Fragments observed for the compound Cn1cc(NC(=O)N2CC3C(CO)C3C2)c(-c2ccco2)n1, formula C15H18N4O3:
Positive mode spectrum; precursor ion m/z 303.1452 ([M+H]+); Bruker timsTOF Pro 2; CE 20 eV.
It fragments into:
79.055|80
96.081|129
97.065|84
114.092|184
164.082|90
190.062|602
207.088|49
303.146|1000
